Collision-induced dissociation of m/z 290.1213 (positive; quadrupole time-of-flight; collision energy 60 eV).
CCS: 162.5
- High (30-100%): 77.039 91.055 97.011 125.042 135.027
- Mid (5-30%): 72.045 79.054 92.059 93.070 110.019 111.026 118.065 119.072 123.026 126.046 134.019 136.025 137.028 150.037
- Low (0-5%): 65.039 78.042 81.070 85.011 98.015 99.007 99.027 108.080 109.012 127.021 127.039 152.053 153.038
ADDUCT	[M+H]+
NEUTRAL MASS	289.1136
CANDIDATE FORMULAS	C7H21FN5O2PS (+0.9 ppm), C9H19N7S2 (-1.1 ppm), C16H19NO2S (+1.3 ppm), C8H15F4N5O2 (-7.5 ppm); 28 CHNOPSFCl formulas within 10 ppm
FORMULA	C16H19NO2S
FRAGMENTS	137.028 C7H7NS+, 135.027 C8H7S+, 125.042 C7H9S+, 118.065 C8H8N+, 97.011 C5H5S+, 93.070 C7H9+, 91.055 C7H7+, 77.039 C6H5+
SMILES	O=C(NCC1OCCc2sccc21)C1CC2C=CC1C2
